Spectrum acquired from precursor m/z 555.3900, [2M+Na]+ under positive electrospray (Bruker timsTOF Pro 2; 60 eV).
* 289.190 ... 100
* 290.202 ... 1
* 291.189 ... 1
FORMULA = C15H26N2O2
FRAGMENTS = 289.190 C15H26N2NaO2+
